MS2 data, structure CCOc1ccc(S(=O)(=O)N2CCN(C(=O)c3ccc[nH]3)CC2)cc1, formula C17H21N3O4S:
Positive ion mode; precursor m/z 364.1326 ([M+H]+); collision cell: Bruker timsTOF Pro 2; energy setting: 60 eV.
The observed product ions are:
[94.0295, 100] C5H4NO+; [85.0762, 66] C4H9N2+; [121.0657, 47] C8H9O+; [77.0387, 36] C6H5+; [109.0292, 35]; [91.0550, 25] C7H7+; [137.0599, 10]; [149.0716, 9] C8H9N2O+; [185.0267, 9] C8H9O3S+; [66.0344, 9] C4H4N+; [65.0387, 8] C5H5+; [93.0337, 7] C6H5O+
